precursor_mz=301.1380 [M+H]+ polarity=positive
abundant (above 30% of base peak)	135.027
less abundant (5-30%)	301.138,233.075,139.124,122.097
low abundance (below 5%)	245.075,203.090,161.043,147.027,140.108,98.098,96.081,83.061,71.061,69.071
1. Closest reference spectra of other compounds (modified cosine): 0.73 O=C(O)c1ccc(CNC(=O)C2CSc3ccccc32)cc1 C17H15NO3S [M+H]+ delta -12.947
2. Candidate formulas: C12H15F3N6 (-1.0 ppm), C13H23ClF2O3 (+1.1 ppm), C17H20N2OS (+3.6 ppm); 36 CHNOPSFCl formulas within 10 ppm
3. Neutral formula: C17H20N2OS
4. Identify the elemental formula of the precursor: C17H21N2OS+
5. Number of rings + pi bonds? 9
6. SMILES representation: CC(C1CC1)N(CCC#N)C(=O)C1CSc2ccccc21
7. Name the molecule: N-(2-cyanoethyl)-N-(1-cyclopropylethyl)-2,3-dihydro-1-benzothiophene-3-carboxamide
8. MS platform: Bruker timsTOF Pro 2
9. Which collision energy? 20 eV
10. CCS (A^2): 165.6
